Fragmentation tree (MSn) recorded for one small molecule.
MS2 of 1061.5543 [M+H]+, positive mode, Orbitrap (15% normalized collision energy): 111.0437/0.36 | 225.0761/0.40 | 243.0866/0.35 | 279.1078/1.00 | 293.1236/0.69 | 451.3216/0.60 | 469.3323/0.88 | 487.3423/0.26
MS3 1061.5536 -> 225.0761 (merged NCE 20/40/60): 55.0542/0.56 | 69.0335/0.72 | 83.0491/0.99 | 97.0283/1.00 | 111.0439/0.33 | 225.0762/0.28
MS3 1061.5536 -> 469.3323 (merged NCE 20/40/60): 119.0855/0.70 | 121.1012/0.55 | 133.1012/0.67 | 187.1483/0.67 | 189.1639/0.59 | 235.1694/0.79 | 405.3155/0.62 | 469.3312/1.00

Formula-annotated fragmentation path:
C52H85O22+ -(C22H40O18)-> C30H45O4+
Q: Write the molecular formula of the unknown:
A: C52H84O22
Q: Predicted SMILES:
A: CC1OC(OC2C(O)COC(OC3C(C)OC(OC4C(OC(=O)C56CCC(C)(C)CC5C5=CCC7C8(C)CC(O)C(O)C(C)(CO)C8C(O)CC7(C)C5(C)CC6)OCC(O)C4O)C(O)C3O)C2O)C(O)C(O)C1O
